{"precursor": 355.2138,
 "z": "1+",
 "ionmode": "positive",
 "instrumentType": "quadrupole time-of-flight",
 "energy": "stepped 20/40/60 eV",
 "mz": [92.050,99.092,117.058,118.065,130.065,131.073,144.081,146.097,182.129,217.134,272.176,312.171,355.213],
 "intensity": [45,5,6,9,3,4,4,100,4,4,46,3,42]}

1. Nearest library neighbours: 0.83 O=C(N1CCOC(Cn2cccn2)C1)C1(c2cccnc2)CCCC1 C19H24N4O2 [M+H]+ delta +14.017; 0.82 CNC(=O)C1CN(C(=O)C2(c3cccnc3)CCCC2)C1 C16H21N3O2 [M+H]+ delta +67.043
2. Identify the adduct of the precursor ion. [M+H]+
3. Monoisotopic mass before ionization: 354.2056
4. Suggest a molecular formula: C20H26N4O2
5. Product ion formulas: 272.176 C16H22N3O+; 182.129 C9H16N3O+; 146.097 C10H12N+; 131.073 C9H9N+; 118.065 C8H8N+; 117.058 C8H7N+; 99.092 C5H11N2+; 92.050 C6H6N+
6. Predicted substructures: amide; tertiary amine; pyridine; piperazine
7. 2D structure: Cc1cc(CN2CCN(C(=O)C3(c4cccnc4)CCCC3)CC2)no1
8. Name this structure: 1-[(5-methyl-1,2-oxazol-3-yl)methyl]-4-[1-(pyridin-3-yl)cyclopentanecarbonyl]piperazine
